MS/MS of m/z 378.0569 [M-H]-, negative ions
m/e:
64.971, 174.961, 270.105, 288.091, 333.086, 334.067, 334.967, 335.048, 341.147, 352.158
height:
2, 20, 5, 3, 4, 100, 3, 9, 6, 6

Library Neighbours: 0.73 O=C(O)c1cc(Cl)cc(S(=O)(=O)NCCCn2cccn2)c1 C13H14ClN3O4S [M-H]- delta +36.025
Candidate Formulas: C13H16Cl2F5N3 (+0.1 ppm), C18H18ClNO4S (-0.9 ppm), C12H7F6N7O (+6.7 ppm); 154 CHNOPSFCl formulas within 10 ppm
Formula: C18H18ClNO4S
Groups: carboxylic acid, sulfonamide, benzene ring, piperidine, aryl chloride
Smiles: O=C(O)C1(c2ccccc2)CCN(S(=O)(=O)c2cccc(Cl)c2)CC1
Instrument: Bruker timsTOF Pro 2
Collision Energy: 20 eV
Ccs: 193.5
